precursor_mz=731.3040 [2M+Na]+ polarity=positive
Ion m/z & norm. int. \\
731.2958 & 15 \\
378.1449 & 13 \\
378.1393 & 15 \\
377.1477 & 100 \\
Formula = C20H22N2O4
Fragments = 377.1477 C20H22N2NaO4+
Instrument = Bruker timsTOF Pro 2
Collision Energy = 20 eV
Ccs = 267.5
